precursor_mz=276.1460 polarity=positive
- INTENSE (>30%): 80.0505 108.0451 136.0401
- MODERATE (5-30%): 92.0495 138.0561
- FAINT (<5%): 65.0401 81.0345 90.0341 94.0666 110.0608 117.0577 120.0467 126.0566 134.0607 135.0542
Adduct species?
[M+H]+
Possible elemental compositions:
C13H17N5O2 (+1.8 ppm), C10H18FN5O3 (-2.3 ppm), C11H22N3O3P (-4.2 ppm), C12H22ClN3O2 (-4.8 ppm), C12H21NO6 (+6.7 ppm); 11 CHNOPSFCl formulas within 10 ppm
MolecularFormula:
C13H17N5O2
What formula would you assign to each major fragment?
138.0561 C7H8NO2+; 136.0401 C7H6NO2+; 108.0451 C6H6NO+; 92.0495 C6H6N+; 80.0505 C5H6N+
Putative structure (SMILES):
CCCOc1nc(C)ccc1C(=O)NCc1nnc[nH]1
Which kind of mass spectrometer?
Bruker timsTOF Pro 2
CE:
60 eV
CCS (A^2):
166.2
